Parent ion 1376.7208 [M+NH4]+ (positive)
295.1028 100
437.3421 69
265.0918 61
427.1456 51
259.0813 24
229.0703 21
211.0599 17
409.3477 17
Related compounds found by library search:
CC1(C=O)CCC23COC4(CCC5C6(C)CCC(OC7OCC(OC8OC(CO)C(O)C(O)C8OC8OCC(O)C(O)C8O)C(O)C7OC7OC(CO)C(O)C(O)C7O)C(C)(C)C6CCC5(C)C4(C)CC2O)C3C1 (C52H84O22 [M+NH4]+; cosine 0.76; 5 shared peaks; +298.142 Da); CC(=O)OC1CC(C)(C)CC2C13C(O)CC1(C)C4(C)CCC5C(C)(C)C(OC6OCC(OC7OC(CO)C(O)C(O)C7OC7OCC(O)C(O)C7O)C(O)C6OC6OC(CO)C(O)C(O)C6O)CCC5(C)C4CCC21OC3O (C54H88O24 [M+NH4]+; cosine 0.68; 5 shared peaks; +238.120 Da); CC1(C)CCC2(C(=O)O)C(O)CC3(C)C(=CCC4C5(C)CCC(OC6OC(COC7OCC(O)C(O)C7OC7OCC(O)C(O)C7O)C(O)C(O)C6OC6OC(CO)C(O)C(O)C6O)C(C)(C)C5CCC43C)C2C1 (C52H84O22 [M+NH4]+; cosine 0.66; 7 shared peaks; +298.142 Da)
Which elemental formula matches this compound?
C67H106O28
Lost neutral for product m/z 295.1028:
C56H91NO19
Enter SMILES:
C=CC(C)(O)CCC=C(C)C(=O)OC1CC2(C(=O)O)CCC3(C)C(=CCC4C5(C)CCC(OC6OC(COC7OCC(O)C(O)C7O)C(O)C(OC7OCC(O)C(O)C7O)C6OC6OC(CO)C(O)C(O)C6OC6OCC(O)C(O)C6O)C(C)(C)C5CCC43C)C2CC1(C)C
MS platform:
Orbitrap ID-X
Energy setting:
15% (normalized)
